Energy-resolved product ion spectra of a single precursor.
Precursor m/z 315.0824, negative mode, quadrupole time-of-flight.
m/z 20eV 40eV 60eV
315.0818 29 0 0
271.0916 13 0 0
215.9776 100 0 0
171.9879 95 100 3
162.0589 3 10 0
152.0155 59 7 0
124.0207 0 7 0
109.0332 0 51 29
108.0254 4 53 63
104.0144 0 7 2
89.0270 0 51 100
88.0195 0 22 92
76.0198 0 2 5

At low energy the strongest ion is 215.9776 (C7H3FNO4S-), but at high energy 89.0270 (C6H3N-) outgrows it.
Precursor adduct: [M-H]-
What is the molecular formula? C13H17FN2O4S
Write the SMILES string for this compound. CC1CCN(S(=O)(=O)Nc2ccc(F)c(C(=O)O)c2)CC1
